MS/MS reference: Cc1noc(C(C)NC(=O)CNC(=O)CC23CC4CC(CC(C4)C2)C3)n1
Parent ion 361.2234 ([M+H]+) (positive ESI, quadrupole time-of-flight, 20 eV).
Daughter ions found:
LARGE, >30%	185.1037, 234.1495
MEDIUM, 5-30%	128.0823, 135.1173, 177.1279, 361.2241
SMALL, <5%	206.1540
